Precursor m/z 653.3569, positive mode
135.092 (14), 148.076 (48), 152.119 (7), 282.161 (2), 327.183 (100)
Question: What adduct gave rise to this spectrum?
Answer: [2M+H]+
Question: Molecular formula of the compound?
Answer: C18H22N4O2
Question: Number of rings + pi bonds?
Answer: 10
Question: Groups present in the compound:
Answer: amide; secondary amine; benzene ring; pyrazole
Question: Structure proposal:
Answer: Cn1nc(CNC(=O)C2NCCOc3ccccc32)cc1C1CC1
Question: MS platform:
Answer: Bruker timsTOF Pro 2
Question: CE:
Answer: stepped 20/40/60 eV
Question: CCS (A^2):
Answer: 253.7
